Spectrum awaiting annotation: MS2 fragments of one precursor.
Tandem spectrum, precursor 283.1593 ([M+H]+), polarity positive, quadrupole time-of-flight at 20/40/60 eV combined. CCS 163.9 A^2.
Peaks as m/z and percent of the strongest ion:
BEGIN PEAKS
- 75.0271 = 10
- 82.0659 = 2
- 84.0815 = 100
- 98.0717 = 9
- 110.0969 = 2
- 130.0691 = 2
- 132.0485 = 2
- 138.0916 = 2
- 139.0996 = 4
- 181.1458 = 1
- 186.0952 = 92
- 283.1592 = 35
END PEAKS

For [M+H]+ the neutral molecule weighs 283.1593 - 1.0073 = 282.1520.
Exam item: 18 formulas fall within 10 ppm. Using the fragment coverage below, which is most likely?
C10H23FN4O2S -2.0 ppm, 99%
C13H22N4OS +2.1 ppm, 100%
C11H27N2O2PS -3.8 ppm, 99%
C13H22N4OS explains the most fragment signal, so it is taken as the formula (+2.1 ppm, 5 rings plus double bonds).
Fragment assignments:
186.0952 C9H16NOS+, loss of C4H7N3
98.0717 C4H8N3+, loss of C9H15NOS
84.0815 C5H10N+, loss of C8H13N3OS; tetrahydropyridinium (piperidine type)
75.0271 C3H7S+, loss of C10H16N4O
Candidate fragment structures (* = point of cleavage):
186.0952 *C1CCCN(C(=O)C(C)SC)C1
98.0717 *n1nc(C)nc1C
84.0815 *C1CCCN(*)C1
75.0271 *C(C)SC
Hence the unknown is CSC(C)C(=O)N1CCCC(n2nc(C)nc2C)C1, corresponding to C13H22N4OS.
